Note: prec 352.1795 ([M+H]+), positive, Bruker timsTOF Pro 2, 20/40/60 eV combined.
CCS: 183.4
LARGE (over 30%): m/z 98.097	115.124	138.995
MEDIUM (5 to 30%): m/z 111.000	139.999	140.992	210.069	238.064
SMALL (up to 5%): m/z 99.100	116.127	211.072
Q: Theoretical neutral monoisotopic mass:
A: 351.1714
Q: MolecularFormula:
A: C18H26ClN3O2
Q: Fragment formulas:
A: 138.995 C7H4ClO+, 115.124 C6H15N2+, 98.097 C6H12N+
Q: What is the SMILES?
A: CC(C)C(NC(=O)c1ccccc1Cl)C(=O)N1CCC(CN)CC1
Q: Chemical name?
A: N-{1-[4-(aminomethyl)piperidin-1-yl]-3-methyl-1-oxobutan-2-yl}-2-chlorobenzamide
